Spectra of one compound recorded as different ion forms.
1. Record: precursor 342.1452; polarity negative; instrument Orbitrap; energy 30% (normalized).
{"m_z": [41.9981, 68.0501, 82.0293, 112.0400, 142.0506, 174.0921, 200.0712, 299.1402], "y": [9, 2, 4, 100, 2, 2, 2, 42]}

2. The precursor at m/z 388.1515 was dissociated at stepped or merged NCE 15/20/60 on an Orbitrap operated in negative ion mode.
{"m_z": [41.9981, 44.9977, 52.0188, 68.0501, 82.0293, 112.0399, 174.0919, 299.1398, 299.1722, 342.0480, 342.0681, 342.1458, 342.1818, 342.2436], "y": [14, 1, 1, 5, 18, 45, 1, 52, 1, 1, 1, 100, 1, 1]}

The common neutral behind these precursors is 343.1525 from 342.1452 as [M-H]-; 343.1533 from 388.1515 as [M+HCOO]-.
formula	C18H21N3O4
fragments	from the [M-H]- precursor, 41.9981 CNO-
smiles	O=C(NCc1cn(CCO)c(=O)[nH]c1=O)c1ccc2c(c1)CCCC2
